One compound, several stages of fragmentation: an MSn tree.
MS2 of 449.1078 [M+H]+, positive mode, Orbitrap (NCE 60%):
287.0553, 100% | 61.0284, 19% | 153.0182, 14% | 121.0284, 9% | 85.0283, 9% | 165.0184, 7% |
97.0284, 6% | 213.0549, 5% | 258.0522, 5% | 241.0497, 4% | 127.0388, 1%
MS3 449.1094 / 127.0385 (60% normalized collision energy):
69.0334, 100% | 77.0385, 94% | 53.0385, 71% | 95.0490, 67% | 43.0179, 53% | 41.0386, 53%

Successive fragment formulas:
C21H21O11+, minus C15H14O8 gives C6H7O3+
- Composition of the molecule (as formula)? C21H20O11
- Structure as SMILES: O=c1c(OC2OC(CO)C(O)C(O)C2O)c(-c2ccc(O)cc2)oc2cc(O)cc(O)c12
- Source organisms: Camellia sinensis, Phaseolus vulgaris and others
